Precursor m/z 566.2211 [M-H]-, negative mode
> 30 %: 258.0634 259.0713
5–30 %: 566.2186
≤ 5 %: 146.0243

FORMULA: C32H30FN5O4
FRAGMENTS: 259.0713 C13H11N2O4-
SMILES: N#Cc1ccc(N2CCN(Cc3ccc(COc4cccc5c4CN(C4CCC(=O)NC4=O)C5=O)cc3)CC2)c(F)c1
NAME: Mezigdomide
INSTRUMENT: Orbitrap ID-X
COLLISION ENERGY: 20% (normalized)
